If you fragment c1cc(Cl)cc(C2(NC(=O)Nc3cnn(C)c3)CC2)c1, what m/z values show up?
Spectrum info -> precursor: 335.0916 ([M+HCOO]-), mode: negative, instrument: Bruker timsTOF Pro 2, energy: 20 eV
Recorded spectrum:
peak_mz	int	label
122.036	22	C5H4N3O-
166.043	50	C9H9ClN-
192.022	9	C10H7ClNO-
289.086	100	C14H14ClN4O-
